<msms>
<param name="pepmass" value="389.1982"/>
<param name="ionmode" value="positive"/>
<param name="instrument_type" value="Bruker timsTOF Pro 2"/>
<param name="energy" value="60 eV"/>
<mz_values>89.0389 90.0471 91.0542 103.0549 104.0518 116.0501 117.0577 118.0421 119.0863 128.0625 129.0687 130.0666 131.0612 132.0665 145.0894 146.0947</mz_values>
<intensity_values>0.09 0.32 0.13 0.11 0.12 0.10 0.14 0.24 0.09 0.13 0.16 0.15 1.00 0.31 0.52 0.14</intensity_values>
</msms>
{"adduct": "[M+H]+", "formula": "C23H24N4O2", "smiles": "O=C(NC1CC1)c1ccc(CN(C(=O)Cn2cnc3ccccc32)C2CC2)cc1"}
